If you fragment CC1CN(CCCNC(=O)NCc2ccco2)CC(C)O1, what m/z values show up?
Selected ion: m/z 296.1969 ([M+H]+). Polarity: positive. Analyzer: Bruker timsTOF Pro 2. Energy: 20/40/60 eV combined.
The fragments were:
(81.0347, 40)
(128.1080, 6)
(141.1032, 3)
(156.1393, 7)
(173.1659, 14)
(181.0980, 46)
(199.1452, 100)
(296.1974, 62)
